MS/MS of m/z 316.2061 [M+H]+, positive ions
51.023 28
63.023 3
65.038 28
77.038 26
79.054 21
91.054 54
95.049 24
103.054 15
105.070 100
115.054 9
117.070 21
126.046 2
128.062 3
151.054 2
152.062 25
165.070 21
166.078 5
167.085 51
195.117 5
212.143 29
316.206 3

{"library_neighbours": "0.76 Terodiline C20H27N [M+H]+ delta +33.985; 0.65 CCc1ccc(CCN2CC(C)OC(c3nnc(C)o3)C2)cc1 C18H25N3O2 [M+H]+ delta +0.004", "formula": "C23H25N", "fragments": "212.143 C15H18N+, 167.085 C13H11+, 165.070 C13H9+, 105.070 C8H9+, 91.054 C7H7+, 79.054 C6H7+, 77.038 C6H5+, 51.023 C4H3+", "class": "Benzene and substituted derivatives / Diphenylmethanes", "groups": "secondary amine; benzene ring", "smiles": "CC(NCCC(c1ccccc1)c1ccccc1)c1ccccc1", "name": "fendiline", "instrument": "Orbitrap ID-X, MSn scans merged into one pseudo-MS2", "collision_energy": "NCE 15/20/30/40/60 merged"}
